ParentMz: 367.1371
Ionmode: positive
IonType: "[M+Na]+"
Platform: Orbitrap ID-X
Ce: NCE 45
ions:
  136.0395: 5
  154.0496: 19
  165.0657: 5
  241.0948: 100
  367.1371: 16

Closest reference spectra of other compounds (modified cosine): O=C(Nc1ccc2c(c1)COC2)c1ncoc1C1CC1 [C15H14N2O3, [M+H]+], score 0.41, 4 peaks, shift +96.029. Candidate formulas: C17H20N4O4 (-1.7 ppm), C18H21FN4S (+2.3 ppm), C10H25FN6O2S2 (+4.2 ppm), C11H25ClN4O6 (+4.7 ppm); 31 CHNOPSFCl formulas within 5 ppm. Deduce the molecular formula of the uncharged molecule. C17H20N4O4. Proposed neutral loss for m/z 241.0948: C5H6N2O2. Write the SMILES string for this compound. COc1nccnc1OC1CCCN(C(=O)c2cccn(C)c2=O)C1.
